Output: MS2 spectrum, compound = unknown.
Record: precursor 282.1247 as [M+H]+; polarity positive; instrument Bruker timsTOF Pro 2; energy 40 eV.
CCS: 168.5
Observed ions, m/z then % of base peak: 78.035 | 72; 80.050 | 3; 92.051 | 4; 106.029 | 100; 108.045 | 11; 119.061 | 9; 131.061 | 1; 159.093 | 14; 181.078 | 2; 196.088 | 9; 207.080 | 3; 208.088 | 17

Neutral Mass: 281.1164
Precursor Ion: C16H16N3O2+
Fragments: 208.088 C13H10N3+; 196.088 C12H10N3+; 159.093 C10H11N2+; 119.061 C7H7N2+; 108.045 C6H6NO+; 106.029 C6H4NO+; 92.051 C6H6N+; 78.035 C5H4N+
Neutral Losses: C3H6O2 (C3H6O2 (methyl acetate or propionic acid)) to 208.088
Formula: C16H15N3O2
Rdbe: 11
Groups: amide, lactam, benzene ring, pyridine
Smiles: CC1CN(C(=O)c2cccnc2)c2ccccc2NC1=O
